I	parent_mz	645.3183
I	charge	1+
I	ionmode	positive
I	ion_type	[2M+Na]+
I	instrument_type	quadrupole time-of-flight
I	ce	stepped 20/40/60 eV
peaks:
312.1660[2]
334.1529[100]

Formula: C18H21N3O2
